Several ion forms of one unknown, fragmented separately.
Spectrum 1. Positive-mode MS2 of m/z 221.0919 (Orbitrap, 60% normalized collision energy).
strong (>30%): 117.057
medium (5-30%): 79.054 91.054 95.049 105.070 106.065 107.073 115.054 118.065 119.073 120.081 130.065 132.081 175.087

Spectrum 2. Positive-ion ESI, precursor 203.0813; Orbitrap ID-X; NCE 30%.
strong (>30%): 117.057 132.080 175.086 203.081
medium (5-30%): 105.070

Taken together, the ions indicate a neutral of 220.0846 from 221.0919 as [M+H]+, 220.0846 from 203.0813 as [M+H-H2O]+.
Determine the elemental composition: C11H12N2O3
Key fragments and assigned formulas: from the [M+H]+ precursor, 132.081 C9H10N+; 118.065 C8H8N+; 117.057 C8H7N+; 106.065 C7H8N+; 91.054 C7H7+
Canonical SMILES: C1(=O)NCCN1c1cccc(C(=O)O)c1C
